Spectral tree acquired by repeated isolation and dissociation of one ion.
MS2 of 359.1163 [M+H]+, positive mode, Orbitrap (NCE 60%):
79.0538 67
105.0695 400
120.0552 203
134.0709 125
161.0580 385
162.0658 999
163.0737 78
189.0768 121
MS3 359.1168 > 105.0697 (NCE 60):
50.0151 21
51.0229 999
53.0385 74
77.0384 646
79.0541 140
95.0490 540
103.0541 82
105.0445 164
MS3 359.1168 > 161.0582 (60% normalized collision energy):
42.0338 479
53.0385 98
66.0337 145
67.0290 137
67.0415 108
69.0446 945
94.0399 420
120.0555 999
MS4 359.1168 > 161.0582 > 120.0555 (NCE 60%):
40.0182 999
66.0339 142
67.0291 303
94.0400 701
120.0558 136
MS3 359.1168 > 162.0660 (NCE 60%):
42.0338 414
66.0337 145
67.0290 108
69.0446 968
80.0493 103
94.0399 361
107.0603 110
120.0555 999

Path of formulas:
C17H19N4O3S+ -(C9H10N4O3S)-> C8H9+
C17H19N4O3S+ -(C9H12NO2S)-> C8H7N3O+ -(C2HO)-> C6H6N3+
C17H19N4O3S+ -(C9H11NO2S)-> C8H8N3O+
Question: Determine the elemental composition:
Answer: C17H18N4O3S
Question: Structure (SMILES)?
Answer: O=S(=O)(c1ccccc1CC)N1CCc2nc3cc[nH]n3c(=O)c2C1
